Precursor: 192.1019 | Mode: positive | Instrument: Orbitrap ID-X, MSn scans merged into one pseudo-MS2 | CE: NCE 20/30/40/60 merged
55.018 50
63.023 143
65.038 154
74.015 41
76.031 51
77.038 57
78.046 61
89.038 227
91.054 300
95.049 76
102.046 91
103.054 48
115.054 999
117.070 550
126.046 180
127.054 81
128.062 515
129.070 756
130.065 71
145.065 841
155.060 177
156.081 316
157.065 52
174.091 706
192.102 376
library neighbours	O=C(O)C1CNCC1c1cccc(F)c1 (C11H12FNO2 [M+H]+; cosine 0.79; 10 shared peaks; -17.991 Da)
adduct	[M+H]+
formula	C11H13NO2
fragments	174.091 C11H12NO+, 156.081 C11H10N+, 145.065 C10H9O+, 129.070 C10H9+, 128.062 C10H8+, 117.070 C9H9+, 115.054 C9H7+, 91.054 C7H7+
smiles	O=C(O)C1CNCC1c1ccccc1
